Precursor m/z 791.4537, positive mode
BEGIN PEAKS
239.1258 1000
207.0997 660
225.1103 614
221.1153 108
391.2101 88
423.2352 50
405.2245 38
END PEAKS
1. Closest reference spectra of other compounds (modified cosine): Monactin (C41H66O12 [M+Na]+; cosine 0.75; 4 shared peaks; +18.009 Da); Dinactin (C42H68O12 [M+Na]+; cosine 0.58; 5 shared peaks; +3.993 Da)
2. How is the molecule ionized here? [M+Na]+
3. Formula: C41H68O13
4. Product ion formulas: 423.2352 C21H36NaO7+, 405.2245 C21H34NaO6+, 391.2101 C20H32NaO6+, 239.1258 C11H20NaO4+, 225.1103 C10H18NaO4+, 221.1153 C11H18NaO3+, 207.0997 C10H16NaO3+
5. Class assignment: Organic acids and derivatives > Carboxylic acids and derivatives > Tetracarboxylic acids and derivatives
6. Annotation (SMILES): CCC(O)CC1CCC(C(C)C(=O)OC(C)CC2CCC(C(C)C(=O)OC(C)CC3CCC(C(C)C(=O)OC(C)CC4CCC(C(C)C(=O)O)O4)O3)O2)O1
7. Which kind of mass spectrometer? Orbitrap ID-X
8. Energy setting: 60% (normalized)
